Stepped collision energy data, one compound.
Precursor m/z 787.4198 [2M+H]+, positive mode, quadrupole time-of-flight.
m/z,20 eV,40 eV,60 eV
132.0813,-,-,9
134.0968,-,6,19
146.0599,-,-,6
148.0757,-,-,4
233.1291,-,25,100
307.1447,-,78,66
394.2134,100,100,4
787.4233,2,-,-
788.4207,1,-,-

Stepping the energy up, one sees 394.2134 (C23H28N3O3+) lose its lead to 233.1291 (C13H17N2O2+).
{"fragments": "394.2134 C23H28N3O3+, 307.1447 C19H19N2O2+, 233.1291 C13H17N2O2+, 134.0968 C9H12N+", "formula": "C23H27N3O3", "smiles": "c1cc(C(=O)N2CCOCC2)cc(NCC(=O)N2CCCc3ccccc32)c1C"}
